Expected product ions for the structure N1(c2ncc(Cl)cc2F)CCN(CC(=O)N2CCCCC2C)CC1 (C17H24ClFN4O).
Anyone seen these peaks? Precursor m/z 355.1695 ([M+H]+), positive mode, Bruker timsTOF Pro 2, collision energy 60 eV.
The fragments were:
199.044(100) "C9H9ClFN2+"
173.028(94) "C7H7ClFN2+"
129.986(59) "C5H2ClFN+"
213.047(43)
198.024(40) "C8H6ClFN3+"
171.013(33) "C7H5ClFN2+"
82.066(33) "C5H8N+"
156.997(29) "C6H3ClFN2+"
98.084(27) "C5H10N2+"
185.028(18) "C8H7ClFN2+"
159.012(13) "C6H5ClFN2+"
179.038(12)
184.021(12)
147.013(11) "C5H5ClFN2+"
197.029(11) "C9H7ClFN2+"
CCS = 189.4
